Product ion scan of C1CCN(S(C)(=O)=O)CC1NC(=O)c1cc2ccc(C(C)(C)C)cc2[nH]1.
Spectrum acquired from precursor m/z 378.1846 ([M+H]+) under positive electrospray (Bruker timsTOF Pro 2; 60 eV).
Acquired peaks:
200.1077 46 C13H14NO+
185.0842 4 C12H11NO+
172.1130 6 C12H14N+
157.0894 100 C11H11N+
156.0816 2 C11H10N+
145.1020 8
142.0657 2
130.0752 3
118.0660 3 C8H8N+
